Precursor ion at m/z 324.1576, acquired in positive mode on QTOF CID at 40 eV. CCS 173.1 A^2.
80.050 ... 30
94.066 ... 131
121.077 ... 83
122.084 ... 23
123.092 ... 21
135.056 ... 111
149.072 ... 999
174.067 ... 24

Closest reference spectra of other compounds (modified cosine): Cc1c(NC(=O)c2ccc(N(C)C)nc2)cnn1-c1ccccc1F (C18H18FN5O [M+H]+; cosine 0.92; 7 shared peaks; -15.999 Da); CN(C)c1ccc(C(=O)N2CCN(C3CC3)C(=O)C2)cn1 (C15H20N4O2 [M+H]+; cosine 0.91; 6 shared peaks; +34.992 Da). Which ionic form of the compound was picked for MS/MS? [M+H]+. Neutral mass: 323.1495. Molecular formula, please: C16H17N7O. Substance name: 6-(dimethylamino)-N-[3-(5-methyl-1H-1,2,3,4-tetrazol-1-yl)phenyl]pyridine-3-carboxamide. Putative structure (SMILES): n1cc(C(=O)Nc2cccc(-n3nnnc3C)c2)ccc1N(C)C.
